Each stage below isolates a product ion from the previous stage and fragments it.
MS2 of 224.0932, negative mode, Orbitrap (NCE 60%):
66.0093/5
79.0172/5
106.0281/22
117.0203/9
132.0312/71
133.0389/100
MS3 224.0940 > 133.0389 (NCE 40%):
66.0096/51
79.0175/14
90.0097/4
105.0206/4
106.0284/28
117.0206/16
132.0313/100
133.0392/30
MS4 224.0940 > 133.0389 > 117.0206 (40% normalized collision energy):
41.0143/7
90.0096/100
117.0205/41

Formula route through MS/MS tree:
C12H10N5- -(C7H7)-> C5H3N5- -(H2N)-> C5HN4-
1. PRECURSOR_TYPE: [M-H]-
2. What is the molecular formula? C12H11N5
3. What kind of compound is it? Organoheterocyclic compounds > Imidazopyrimidines > Purines and purine derivatives
4. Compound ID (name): 6-Benzylaminopurine
5. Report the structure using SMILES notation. c1ccc(CNc2ncnc3nc[nH]c23)cc1
